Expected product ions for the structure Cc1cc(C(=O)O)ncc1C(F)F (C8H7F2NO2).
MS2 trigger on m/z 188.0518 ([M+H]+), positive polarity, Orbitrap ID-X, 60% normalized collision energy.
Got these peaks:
51.004 = 21 CHF2+
65.038 = 19
75.023 = 15 C6H3+
92.049 = 71 C6H6N+
95.029 = 31
113.040 = 57
115.035 = 40
120.044 = 19 C7H6NO+
122.040 = 60 C7H5FN+
142.046 = 24 C7H6F2N+
160.057 = 100 C7H8F2NO+
